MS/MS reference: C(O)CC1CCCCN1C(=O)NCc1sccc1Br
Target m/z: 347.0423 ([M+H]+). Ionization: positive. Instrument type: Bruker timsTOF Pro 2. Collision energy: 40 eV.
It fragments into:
130.1233:999[C7H16NO+] 128.0709:415[C6H10NO2+] 174.9216:290[C5H4BrS+] 156.1024:181[C8H14NO2+] 95.0861:163[C7H11+] 112.1127:120[C7H14N+] 84.0815:107[C5H10N+] 113.0967:57[C7H13O+] 71.0498:41[C4H7O+] 67.0550:27[C5H7+] 93.0707:24[C7H9+]
Ion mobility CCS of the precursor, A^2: 242.7
